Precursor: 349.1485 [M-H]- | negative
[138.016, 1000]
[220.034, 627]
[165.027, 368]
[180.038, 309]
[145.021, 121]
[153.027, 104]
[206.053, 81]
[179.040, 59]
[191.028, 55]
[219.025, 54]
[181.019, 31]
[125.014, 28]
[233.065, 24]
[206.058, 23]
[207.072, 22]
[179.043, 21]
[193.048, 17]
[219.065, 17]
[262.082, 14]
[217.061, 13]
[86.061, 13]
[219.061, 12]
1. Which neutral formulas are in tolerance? C17H20F2N4O2 (+1.0 ppm), C13H27N4O3PS (+4.6 ppm), C19H23FO5 (+8.1 ppm), C9H21F3N6O5 (+9.2 ppm); 60 CHNOPSFCl formulas within 10 ppm
2. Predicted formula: C17H20F2N4O2
3. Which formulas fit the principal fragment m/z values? 220.034 C10H4F2N3O-; 206.053 C10H6F2N3-; 180.038 C8H4F2N3-; 165.027 C8H3F2N2-; 145.021 C8H2FN2-
4. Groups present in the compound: amide; benzene ring; morpholine; aryl fluoride
5. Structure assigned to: 2-[(6,7-difluoroquinoxalin-2-yl)amino]-3-methyl-1-(morpholin-4-yl)butan-1-one
6. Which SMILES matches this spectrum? CC(C)C(Nc1cnc2cc(F)c(F)cc2n1)C(=O)N1CCOCC1
7. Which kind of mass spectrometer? Bruker timsTOF Pro 2
8. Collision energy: 60 eV
9. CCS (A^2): 179.3
